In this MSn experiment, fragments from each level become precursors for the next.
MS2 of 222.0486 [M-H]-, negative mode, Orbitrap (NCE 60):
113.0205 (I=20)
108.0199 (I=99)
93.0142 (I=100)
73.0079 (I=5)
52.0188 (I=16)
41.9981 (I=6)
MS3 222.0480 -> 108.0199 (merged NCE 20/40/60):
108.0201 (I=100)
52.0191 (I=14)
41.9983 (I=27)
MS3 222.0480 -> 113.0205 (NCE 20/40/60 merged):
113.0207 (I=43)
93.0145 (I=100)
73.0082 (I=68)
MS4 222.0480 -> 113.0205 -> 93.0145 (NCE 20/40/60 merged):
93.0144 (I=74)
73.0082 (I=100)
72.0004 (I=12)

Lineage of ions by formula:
C10H6F2N3O- -(C6H4F2)-> C4H2N3O-
C10H6F2N3O- -(C4H3N3O)-> C6H3F2- -(FH)-> C6H2F-
formula	C10H7F2N3O
name	CRAC intermediate 1
smiles	O=C(Nc1ccn[nH]1)c1c(F)cccc1F
